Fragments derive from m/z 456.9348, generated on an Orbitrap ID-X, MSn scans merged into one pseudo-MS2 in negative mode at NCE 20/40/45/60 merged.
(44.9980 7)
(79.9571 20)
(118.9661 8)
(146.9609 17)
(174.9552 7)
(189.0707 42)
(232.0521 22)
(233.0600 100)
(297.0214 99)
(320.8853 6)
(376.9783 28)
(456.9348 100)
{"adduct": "[M-H]-", "formula": "C16H10O10S3", "neutral_losses": "O3S (sulfur trioxide) to 376.9783", "class": "Pyrenes", "name": "8-Hydroxypyrene-1,3,6-trisulfonic acid", "smiles": "O=S(=O)(O)c1cc(O)c2ccc3c(S(=O)(=O)O)cc(S(=O)(=O)O)c4ccc1c2c34"}
